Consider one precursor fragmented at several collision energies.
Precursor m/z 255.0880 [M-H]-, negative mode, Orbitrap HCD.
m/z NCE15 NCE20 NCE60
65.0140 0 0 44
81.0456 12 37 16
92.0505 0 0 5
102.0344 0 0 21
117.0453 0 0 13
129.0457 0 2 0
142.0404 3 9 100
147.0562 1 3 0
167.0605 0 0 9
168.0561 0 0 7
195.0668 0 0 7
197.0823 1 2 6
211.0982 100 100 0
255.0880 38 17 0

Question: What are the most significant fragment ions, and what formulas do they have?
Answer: 211.0982 C12H11N4-; 117.0453 C7H5N2-; 102.0344 C7H4N-; 81.0456 C4H5N2-; 65.0140 C3HN2-
Question: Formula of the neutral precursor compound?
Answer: C13H12N4O2
Question: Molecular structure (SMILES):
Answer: C(C(=O)O)n1c(-c2ccn(C)n2)nc2ccccc21
